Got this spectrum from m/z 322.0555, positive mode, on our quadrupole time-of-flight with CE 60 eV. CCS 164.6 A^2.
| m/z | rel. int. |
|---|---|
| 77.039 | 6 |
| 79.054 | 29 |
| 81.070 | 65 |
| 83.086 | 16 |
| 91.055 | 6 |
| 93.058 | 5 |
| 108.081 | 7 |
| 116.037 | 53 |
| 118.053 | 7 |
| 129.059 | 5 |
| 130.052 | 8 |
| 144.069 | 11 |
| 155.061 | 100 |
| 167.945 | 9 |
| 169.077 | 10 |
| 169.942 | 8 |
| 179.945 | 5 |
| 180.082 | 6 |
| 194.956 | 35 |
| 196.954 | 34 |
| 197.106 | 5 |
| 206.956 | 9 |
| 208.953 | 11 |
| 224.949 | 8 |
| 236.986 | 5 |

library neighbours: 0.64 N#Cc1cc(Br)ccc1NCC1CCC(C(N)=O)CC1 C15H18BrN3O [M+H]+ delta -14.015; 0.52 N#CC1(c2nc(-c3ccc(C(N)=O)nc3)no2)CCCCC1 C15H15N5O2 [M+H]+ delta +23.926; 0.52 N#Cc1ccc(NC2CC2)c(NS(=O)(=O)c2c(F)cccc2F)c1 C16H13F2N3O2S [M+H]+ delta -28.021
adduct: [M+H]+
formula: C14H16BrN3O
smiles: N#Cc1cc(Br)ccc1NC1CCCC(C(N)=O)C1
